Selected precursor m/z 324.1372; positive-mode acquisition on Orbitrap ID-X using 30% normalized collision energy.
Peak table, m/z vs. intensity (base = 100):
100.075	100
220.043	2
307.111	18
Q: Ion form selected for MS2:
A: [M+H]+
Q: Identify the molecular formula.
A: C15H21N3O3S
Q: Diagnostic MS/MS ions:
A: 100.075 = methylene-morpholinium
Q: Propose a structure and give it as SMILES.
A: NC(=O)c1c(NC(=O)CN2CCOCC2)sc2c1CCCC2
